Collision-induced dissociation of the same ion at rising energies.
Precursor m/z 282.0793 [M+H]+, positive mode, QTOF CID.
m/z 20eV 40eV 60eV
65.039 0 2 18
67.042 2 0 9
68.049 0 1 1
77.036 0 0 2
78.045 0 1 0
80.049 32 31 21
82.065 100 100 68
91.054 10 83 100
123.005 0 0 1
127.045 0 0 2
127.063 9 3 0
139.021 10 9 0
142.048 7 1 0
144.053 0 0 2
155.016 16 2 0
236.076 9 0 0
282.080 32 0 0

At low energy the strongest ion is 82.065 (C5H8N+), but at high energy 91.054 (C7H7+) outgrows it.
1. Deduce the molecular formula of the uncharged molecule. C13H15NO4S
2. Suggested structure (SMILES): C#CCCC(NS(=O)(=O)c1ccc(C)cc1)C(=O)O
